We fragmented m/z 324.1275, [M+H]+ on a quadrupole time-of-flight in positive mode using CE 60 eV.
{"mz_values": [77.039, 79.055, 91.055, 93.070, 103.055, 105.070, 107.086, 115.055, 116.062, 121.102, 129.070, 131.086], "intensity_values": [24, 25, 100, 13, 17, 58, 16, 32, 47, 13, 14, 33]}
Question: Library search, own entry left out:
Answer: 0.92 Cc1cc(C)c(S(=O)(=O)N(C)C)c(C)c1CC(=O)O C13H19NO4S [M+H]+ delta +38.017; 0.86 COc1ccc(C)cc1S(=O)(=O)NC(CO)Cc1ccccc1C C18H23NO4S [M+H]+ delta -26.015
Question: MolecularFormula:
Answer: C16H21NO4S
Question: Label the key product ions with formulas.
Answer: 131.086 C10H11+; 116.062 C9H8+; 115.055 C9H7+; 91.055 C7H7+; 77.039 C6H5+
Question: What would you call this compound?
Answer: 2-{3-[(but-2-yn-1-yl)(methyl)sulfamoyl]-2,4,6-trimethylphenyl}acetic acid
Question: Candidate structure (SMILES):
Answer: CC#CCN(C)S(=O)(=O)c1c(C)cc(C)c(CC(=O)O)c1C
